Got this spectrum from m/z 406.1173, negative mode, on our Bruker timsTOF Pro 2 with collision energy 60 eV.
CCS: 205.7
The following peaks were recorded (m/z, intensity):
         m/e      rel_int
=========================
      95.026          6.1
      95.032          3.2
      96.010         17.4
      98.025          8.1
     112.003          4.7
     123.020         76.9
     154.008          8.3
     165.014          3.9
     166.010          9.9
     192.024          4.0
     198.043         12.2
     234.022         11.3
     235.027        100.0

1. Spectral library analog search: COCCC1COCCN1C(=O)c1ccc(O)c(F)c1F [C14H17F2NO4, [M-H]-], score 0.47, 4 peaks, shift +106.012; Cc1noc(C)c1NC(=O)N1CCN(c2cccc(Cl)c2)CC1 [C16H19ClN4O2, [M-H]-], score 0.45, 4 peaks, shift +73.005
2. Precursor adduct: [M+HCOO]-
3. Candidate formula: C18H20ClN3O3
4. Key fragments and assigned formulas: 235.027 C11H8ClN2O2-; 123.020 C5H3N2O2-; 96.010 C4H2NO2-
5. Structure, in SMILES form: c1(-c2nc(CC(=O)NC3CC(=O)N(C(C)C)C3)co2)ccc(Cl)cc1
